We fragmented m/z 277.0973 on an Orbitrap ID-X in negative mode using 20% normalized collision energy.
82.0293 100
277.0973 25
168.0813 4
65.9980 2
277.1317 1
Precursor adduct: [M-H]-
Neutral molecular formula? C17H14N2O2
Product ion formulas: 168.0813 C12H10N-; 82.0293 C4H4NO-
Can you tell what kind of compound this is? Benzenoids > Benzene and substituted derivatives > Biphenyls and derivatives
Identify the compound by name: hDHODH-IN-1
Canonical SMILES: CC(O)=C(C#N)C(=O)Nc1ccc(-c2ccccc2)cc1
